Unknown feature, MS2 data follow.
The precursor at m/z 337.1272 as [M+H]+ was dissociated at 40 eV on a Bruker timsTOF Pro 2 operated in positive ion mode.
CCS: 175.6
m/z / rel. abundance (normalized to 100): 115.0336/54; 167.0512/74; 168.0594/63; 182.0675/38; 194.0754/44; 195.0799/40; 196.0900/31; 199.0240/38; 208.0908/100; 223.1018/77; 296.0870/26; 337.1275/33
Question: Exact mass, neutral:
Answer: 336.1191
Question: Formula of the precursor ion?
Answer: C14H21N6S2+
Question: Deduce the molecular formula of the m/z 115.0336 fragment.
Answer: C4H7N2S+
Question: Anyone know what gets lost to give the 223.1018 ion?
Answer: C4H6N2S
Question: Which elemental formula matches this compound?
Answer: C14H20N6S2
Question: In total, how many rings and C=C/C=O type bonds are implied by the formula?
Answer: 8
Question: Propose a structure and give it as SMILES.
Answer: CCc1nsc(Sc2nnc(C3CCCNC3)n2C2CC2)n1
